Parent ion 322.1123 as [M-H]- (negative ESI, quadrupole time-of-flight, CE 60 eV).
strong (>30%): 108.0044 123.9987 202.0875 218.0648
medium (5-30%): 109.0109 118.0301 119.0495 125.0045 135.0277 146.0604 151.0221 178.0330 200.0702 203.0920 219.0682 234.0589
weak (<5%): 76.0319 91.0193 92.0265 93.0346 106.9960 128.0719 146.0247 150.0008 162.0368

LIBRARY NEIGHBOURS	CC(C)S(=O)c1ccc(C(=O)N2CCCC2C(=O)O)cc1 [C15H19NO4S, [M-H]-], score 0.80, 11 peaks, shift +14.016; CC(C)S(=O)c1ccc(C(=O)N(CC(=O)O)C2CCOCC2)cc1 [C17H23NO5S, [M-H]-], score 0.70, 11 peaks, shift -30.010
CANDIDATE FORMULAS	C10H20F3NO7 (+1.2 ppm), C16H21NO4S (+1.4 ppm), C9H16ClF2N9 (+3.3 ppm), C13H19F2NO6 (+4.7 ppm), C14H18FN5OS (-6.3 ppm); 45 CHNOPSFCl formulas within 10 ppm
FORMULA	C16H21NO4S
FRAGMENTS	202.0875 C12H12NO2-, 123.9987 C6H4OS-, 108.0044 C6H4S-
SMILES	CC(C)S(=O)c1ccc(C(=O)N2CCCCC2C(=O)O)cc1
